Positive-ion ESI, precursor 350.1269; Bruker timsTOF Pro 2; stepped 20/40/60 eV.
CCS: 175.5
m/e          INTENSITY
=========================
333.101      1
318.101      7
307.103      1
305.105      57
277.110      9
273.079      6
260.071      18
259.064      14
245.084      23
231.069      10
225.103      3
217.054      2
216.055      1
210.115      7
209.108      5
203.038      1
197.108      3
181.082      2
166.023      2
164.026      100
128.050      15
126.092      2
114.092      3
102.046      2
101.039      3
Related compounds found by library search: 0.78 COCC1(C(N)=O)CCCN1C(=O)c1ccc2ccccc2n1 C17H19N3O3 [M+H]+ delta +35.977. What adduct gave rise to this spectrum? [M+H]+. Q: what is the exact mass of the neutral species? 349.1193. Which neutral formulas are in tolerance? C17H20ClN3O3 (+0.9 ppm), C18H15N5O3 (+6.1 ppm), C11H18F2N7O2P (-9.0 ppm); 80 CHNOPSFCl formulas within 10 ppm. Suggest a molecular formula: C17H20ClN3O3. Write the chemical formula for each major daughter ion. 318.101 C16H17ClN3O2+, 305.105 C16H18ClN2O2+, 277.110 C15H18ClN2O+, 259.064 C14H12ClN2O+, 245.084 C14H14ClN2+, 231.069 C13H12ClN2+, 164.026 C9H7ClN+, 128.050 C9H6N+. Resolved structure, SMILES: COCC1(C(N)=O)CCCN1C(=O)Cn1ccc2ccc(Cl)cc21.
